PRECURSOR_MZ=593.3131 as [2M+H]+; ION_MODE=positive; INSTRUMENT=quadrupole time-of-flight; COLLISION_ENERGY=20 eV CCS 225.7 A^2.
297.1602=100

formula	C18H20N2O2
precursor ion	C36H41N4O4+
fragments	297.1602 C18H21N2O2+
